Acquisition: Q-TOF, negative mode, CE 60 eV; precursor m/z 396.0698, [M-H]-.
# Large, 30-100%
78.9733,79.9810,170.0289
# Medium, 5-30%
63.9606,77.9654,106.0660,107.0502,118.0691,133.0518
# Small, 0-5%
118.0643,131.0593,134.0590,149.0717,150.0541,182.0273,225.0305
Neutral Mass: 397.0766
Precursor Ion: C16H18N3O5S2-
Fragments: 170.0289 C7H8NO2S-; 79.9810 H2NO2S-; 78.9733 HNO2S-
Formula: C16H19N3O5S2
Rdbe: 9
Groups: amide; sulfonamide; benzene ring
Smiles: Cc1cc(CNC(=O)c2ccc(S(N)(=O)=O)c(C)c2)ccc1S(N)(=O)=O
